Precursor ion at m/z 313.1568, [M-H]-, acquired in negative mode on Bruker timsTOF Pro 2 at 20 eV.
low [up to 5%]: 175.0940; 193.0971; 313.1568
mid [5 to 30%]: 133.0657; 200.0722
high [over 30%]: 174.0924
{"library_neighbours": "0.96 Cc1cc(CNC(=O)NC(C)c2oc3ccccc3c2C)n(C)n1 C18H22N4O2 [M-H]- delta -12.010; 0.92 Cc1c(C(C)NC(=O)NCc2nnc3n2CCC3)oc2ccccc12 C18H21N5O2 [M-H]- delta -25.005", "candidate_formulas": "C9H24FN6O3P (+2.9 ppm), C18H22N2O3 (+3.3 ppm), C15H26ClF3O (+5.2 ppm), C13H23ClN6O (+6.0 ppm); 36 CHNOPSFCl formulas within 10 ppm", "formula": "C18H22N2O3", "fragments": "200.0722 C12H10NO2-; 174.0924 C11H12NO-; 133.0657 C9H9O-", "rdbe": "9", "smiles": "Cc1c(C(C)NC(=O)NC2C=CC(CO)C2)oc2ccccc12"}
